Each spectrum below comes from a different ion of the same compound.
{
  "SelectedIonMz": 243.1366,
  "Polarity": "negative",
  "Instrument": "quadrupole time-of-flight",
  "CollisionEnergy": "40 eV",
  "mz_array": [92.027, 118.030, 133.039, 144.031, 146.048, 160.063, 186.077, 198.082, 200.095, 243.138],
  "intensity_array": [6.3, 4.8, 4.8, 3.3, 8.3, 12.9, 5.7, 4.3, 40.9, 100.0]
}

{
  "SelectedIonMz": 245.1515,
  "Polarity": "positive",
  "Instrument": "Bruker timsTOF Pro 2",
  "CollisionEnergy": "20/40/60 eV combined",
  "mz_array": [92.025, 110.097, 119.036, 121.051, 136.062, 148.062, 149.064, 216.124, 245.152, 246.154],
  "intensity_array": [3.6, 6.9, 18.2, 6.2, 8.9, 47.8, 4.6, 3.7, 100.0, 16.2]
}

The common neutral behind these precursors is 244.1439 from 243.1366 as [M-H]-, 244.1442 from 245.1515 as [M+H]+.
Formula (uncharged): C12H16N6
Give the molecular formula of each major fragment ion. from the [M+H]+ precursor, 148.062 C6H6N5+, 136.062 C5H6N5+, 121.051 C5H5N4+, 119.036 C5H3N4+, 110.097 C7H12N+
SMILES: c1nc(N2CCC3(CCNC3)C2)c2[nH]cnc2n1
Name: 6-{2,7-diazaspiro[4.4]nonan-2-yl}-7H-purine
